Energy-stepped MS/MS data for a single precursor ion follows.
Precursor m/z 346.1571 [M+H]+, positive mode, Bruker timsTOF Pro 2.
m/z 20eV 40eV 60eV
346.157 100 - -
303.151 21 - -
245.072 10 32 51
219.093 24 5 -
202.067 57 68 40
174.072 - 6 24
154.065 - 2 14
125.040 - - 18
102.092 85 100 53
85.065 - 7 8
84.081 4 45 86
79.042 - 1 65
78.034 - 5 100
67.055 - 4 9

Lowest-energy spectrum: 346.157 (C18H21FN3O3+) on top. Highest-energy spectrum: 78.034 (C5H4N+) on top.
{"fragments": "245.072 C13H10FN2O2+; 219.093 C12H12FN2O+; 202.067 C12H9FNO+; 174.072 C11H9FN+; 154.065 C11H8N+; 125.040 C7H6FO+; 102.092 C5H12NO+; 84.081 C5H10N+", "formula": "C18H20FN3O3", "smiles": "C(O)C1CCCN1C(=O)NCc1ccc(Oc2cccnc2)c(F)c1"}
